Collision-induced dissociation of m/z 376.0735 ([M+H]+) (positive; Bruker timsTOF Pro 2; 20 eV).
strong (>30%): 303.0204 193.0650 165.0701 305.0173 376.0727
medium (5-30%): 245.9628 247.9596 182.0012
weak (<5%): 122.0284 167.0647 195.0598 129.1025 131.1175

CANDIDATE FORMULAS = C14H18ClN3O5S (+1.7 ppm), C16H14F4NO3P (+3.9 ppm), C15H11ClFN7O2 (+4.1 ppm), C18H9F4N3O2 (+8.4 ppm); 153 CHNOPSFCl formulas within 10 ppm
FORMULA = C14H18ClN3O5S
FRAGMENTS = 303.0204 C11H12ClN2O4S+; 245.9628 C8H5ClNO4S+; 129.1025 C6H13N2O+; 122.0284 C3H8NO2S+
SMILES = CCNC(=O)CN(CC)S(=O)(=O)c1cc2c(cc1Cl)NC(=O)CO2
